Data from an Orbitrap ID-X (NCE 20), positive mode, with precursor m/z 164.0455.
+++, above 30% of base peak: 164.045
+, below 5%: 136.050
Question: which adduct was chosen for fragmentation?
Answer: [M+H]+
Question: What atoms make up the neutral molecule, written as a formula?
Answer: C7H5N3O2
Question: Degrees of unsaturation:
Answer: 7
Question: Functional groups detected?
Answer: carboxylic acid, pyridine
Question: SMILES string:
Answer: O=C(O)c1ccc2nncn2c1
